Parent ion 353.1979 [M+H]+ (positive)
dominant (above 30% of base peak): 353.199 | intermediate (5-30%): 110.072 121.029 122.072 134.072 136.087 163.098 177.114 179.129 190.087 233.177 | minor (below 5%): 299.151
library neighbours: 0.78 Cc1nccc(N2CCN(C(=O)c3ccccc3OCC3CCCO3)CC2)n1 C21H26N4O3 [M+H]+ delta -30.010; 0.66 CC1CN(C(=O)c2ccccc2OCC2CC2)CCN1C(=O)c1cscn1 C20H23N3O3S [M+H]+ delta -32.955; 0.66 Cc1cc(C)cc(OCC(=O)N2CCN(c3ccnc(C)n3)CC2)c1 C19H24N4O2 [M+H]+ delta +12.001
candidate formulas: C17H25FN4O3 (-1.3 ppm), C20H24N4O2 (+2.0 ppm), C14H26F2N4O4 (-4.5 ppm); 40 CHNOPSFCl formulas within 10 ppm
formula: C20H24N4O2
precursor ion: C20H25N4O2+
groups: amide; benzene ring; piperazine; pyrimidine
smiles: Cc1nccc(N2CCN(C(=O)c3ccccc3OCC3CC3)CC2)n1
instrument: Bruker timsTOF Pro 2
collision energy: 20/40/60 eV combined
ccs: 190.5
